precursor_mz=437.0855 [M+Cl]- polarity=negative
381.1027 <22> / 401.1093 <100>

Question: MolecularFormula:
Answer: C19H19FN4O3S
Question: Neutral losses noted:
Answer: ClH (hydrogen chloride) to 401.1093
Question: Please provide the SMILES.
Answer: [nH]1ncc(C(=O)NC(C)c2cccc(S(=O)(=O)NC)c2)c1-c1ccccc1F
Question: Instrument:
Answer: Orbitrap ID-X
Question: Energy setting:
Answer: NCE 20
